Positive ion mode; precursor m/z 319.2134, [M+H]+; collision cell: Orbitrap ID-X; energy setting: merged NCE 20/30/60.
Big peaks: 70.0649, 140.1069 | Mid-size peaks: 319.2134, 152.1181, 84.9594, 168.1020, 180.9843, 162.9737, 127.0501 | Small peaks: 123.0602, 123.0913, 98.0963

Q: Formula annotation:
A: C17H26N4O2
Q: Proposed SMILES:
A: O=C(CCC)N1CCCC1C(=O)N1CCC(c2nccn2C)C1
